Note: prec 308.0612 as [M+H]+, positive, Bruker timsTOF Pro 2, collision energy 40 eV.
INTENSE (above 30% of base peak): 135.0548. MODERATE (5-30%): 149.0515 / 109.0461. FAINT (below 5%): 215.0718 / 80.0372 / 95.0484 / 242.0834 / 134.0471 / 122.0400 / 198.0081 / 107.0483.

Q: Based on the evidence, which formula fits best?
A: C12H10FN5O2S
Q: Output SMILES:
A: Cc1c(F)cccc1S(=O)(=O)Nc1nc2ncccn2n1
